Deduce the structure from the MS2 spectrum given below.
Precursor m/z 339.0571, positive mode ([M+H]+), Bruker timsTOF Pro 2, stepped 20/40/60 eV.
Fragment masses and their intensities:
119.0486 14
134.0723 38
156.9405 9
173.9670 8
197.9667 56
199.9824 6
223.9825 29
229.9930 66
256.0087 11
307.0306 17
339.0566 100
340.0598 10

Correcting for [M+H]+, the parent compound comes out at 339.0571 - 1.0073 = 338.0498 Da.
The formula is C12H15BrN6O (+2.2 ppm, RDBE 8).
Working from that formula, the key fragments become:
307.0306 C11H12BrN6+, loss of methanol (CH4O)
229.9930 C7H9BrN3O+, loss of C5H7N3
223.9825 C8H7BrN3+, loss of C4H9N3O
197.9667 C6H5BrN3+, loss of C6H11N3O
134.0723 C7H8N3+, loss of C5H8BrN3O
Fragment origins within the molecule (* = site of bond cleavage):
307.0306 *C1CC(c2nc(C)n[nH]2)N(c2ncc(Br)cn2)C1
229.9930 *C(CN(*)c1ncc(Br)cn1)OC
223.9825 *C1CC(*)N(c2ncc(Br)cn2)C1
Verdict: COC1CC(c2nc(C)n[nH]2)N(c2ncc(Br)cn2)C1 (formula C12H15BrN6O).
